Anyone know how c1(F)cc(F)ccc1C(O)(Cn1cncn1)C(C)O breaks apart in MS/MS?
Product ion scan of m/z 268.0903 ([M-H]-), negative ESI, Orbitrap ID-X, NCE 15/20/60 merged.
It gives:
154.0617:100[C6H8N3O2-] 82.0406:9[C3H4N3-] 71.0134:5[C3H3O2-] 68.0249:78[C2H2N3-]
